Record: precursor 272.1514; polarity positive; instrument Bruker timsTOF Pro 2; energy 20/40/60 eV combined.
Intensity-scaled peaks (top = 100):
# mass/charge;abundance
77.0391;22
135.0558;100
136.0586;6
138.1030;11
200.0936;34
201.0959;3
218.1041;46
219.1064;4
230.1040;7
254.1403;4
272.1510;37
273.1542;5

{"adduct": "[M+H]+", "formula": "C14H17N5O", "smiles": "c1c(C(=O)Nc2ccnn2CC2CC2)n[nH]c1C1CC1"}
